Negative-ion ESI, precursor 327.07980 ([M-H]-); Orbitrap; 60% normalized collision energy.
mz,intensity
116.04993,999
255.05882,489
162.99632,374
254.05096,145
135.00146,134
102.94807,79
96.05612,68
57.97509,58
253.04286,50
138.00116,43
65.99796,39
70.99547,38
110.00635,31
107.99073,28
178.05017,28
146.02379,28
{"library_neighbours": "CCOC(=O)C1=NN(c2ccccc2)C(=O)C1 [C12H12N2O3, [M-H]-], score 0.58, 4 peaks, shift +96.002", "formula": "C17H16N2O3S", "smiles": "CCOC(=O)c1sc2nc(Cc3ccccc3)[nH]c(=O)c2c1C"}
